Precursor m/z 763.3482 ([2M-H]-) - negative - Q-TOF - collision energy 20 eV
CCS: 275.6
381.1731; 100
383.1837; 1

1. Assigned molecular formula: C24H22N4O
